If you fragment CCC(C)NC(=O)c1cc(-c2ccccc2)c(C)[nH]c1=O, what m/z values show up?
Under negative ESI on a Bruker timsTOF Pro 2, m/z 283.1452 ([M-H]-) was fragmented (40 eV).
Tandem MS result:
> 30 %: 184.077 [C12H10NO-]
5–30 %: 142.066 [C10H8N-], 168.043, 283.145 [C17H19N2O2-]
≤ 5 %: 82.029 [C4H4NO-], 141.071, 253.102
